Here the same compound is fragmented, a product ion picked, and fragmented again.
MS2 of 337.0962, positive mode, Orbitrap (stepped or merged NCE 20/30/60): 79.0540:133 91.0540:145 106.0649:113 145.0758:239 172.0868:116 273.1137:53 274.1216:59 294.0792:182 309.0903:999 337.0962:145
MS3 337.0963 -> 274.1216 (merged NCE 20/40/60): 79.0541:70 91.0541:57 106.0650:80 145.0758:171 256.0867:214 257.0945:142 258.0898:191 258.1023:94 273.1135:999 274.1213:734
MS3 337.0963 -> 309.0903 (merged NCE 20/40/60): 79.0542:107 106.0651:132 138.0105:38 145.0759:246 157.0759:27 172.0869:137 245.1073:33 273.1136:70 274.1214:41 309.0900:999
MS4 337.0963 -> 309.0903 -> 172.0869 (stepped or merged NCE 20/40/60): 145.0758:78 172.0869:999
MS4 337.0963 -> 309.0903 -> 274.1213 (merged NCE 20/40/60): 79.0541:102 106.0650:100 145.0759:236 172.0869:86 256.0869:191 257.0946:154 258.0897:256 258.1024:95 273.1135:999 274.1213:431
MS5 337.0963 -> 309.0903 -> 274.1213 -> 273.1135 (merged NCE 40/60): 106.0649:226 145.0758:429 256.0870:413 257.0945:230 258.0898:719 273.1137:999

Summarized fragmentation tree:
C17H14ClN6+ -(N2)-> C17H14ClN4+ -(Cl)-> C17H14N4+ -(H)-> C17H13N4+
Which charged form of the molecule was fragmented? [M+H]+
What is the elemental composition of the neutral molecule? C17H13ClN6
Propose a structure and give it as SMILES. Cc1ccc(-n2nnnc2-c2cnn(-c3ccc(Cl)cc3)c2)cc1
